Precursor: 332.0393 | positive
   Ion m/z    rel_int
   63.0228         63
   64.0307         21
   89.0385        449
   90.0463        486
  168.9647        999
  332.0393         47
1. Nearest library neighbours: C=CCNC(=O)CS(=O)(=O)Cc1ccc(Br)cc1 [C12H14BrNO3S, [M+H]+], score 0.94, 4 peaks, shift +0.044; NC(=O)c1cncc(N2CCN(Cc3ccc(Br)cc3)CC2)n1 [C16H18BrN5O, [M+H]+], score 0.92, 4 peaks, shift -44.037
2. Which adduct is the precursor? [M+H]+
3. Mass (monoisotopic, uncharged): 331.0320
4. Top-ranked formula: C15H14BrN3O
5. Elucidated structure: c1(Br)ccc(CNC(=O)c2cc(C3CC3)ncn2)cc1
6. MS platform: Orbitrap ID-X, MSn scans merged into one pseudo-MS2
7. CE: NCE 20/30/40/60 merged
